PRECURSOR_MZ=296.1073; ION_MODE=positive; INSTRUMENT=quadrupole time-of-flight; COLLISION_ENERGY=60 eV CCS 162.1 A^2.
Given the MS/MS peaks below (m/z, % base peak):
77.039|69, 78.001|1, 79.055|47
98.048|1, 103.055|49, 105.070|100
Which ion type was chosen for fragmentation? [M+H]+. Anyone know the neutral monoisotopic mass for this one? 295.0991. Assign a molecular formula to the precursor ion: C13H18N3O3S+. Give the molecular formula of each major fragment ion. 105.070 C8H9+; 103.055 C8H7+; 77.039 C6H5+. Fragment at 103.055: C8H7+. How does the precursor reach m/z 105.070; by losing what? C5H9N3O3S. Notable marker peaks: 77.039 = phenyl. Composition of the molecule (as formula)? C13H17N3O3S. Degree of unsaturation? 7. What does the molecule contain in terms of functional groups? aniline nitrogen, sulfonamide, benzene ring. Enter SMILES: c1(S(=O)(=O)N(C)C(C)c2ccccc2)c(N)noc1C.
